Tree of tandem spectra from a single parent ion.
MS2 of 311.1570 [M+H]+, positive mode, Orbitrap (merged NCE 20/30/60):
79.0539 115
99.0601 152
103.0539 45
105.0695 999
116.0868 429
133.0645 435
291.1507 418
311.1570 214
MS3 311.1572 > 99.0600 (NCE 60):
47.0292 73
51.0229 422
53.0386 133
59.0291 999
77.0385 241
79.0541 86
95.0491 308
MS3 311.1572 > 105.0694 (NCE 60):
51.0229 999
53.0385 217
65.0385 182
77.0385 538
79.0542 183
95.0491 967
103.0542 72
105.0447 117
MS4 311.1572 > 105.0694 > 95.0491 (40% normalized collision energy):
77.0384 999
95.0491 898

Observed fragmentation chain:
C16H21F2N2O2+ -(C10H13FN2O2)-> C6H8F+
C16H21F2N2O2+ -(C8H12F2N2O2)-> C8H9+
FORMULA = C16H20F2N2O2
SMILES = O=C(NCc1ccc2c(c1)COC2)NC1CCC(F)(F)CC1
